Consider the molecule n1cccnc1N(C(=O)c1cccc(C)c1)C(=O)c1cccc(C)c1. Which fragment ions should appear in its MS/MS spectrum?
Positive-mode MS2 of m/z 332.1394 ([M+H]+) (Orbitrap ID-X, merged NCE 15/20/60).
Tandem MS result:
M/Z        Height
196.0870   100
97.0393    52
119.0489   23
91.0539    14
109.0645   12
119.0596   4
